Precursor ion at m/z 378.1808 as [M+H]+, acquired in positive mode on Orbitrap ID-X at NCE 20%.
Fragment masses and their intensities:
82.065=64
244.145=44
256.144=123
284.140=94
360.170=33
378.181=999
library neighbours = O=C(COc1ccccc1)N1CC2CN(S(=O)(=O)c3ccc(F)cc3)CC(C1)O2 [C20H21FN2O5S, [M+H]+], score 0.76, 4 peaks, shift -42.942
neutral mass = 377.1739
candidate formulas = C22H23N3O3 (-1.1 ppm), C15H29ClN5O2P (-3.2 ppm), C19H24FN3O4 (-4.1 ppm), C12H24ClF4N7 (+4.6 ppm); 33 CHNOPSFCl formulas within 5 ppm
formula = C22H23N3O3
fragments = 360.170 C22H22N3O2+; 284.140 C16H18N3O2+; 256.144 C15H18N3O+; 244.145 C14H18N3O+; 82.065 C5H8N+
smiles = O=C(COc1ccccc1)N1CCC(Cc2nnc(-c3ccccc3)o2)CC1
name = 2-PHENOXY-1-{4-[(5-PHENYL-1,3,4-OXADIAZOL-2-YL)METHYL]PIPERIDIN-1-YL}ETHAN-1-ONE
